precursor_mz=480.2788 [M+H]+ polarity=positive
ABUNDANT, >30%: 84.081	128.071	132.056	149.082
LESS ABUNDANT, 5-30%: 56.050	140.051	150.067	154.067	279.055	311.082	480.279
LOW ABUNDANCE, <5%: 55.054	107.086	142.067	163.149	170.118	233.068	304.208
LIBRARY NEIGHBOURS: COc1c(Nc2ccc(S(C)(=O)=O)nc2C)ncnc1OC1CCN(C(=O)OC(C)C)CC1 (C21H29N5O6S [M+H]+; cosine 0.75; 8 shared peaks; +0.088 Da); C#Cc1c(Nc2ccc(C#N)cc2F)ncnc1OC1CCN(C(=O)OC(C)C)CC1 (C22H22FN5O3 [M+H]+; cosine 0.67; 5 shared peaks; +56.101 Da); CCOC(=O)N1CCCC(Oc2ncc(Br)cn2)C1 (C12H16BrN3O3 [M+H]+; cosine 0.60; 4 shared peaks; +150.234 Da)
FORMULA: C27H34FN5O2
PRECURSOR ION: C27H35FN5O2+
FRAGMENTS: 149.082 C7H9N4+, 132.056 C7H6N3+, 84.081 C5H10N+
RDBE: 13
SMILES: CN1C(=O)C(F)=CC2(C)C3CCC4(C)C(C(=O)NCc5nc6ncccc6[nH]5)CCC4C3CCC12
INSTRUMENT: Orbitrap ID-X
COLLISION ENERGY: merged NCE 20/45/60
